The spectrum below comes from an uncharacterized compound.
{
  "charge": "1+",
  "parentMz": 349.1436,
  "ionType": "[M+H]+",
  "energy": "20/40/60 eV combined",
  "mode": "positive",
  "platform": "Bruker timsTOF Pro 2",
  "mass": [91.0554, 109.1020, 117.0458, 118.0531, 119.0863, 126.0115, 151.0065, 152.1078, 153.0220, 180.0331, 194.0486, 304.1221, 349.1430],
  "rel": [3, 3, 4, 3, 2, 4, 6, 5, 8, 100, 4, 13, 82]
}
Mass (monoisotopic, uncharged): 348.1353. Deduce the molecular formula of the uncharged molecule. C17H21ClN4O2. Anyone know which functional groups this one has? amide; aniline nitrogen; nitrile; pyridine; piperidine; aryl chloride. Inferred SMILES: C(#N)c1c(N2CCC(C3CCC(C(N)=O)O3)CC2)ncc(Cl)c1C. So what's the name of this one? (2R,5S)-5-[1-(5-chloro-3-cyano-4-methylpyridin-2-yl)piperidin-4-yl]oxolane-2-carboxamide.
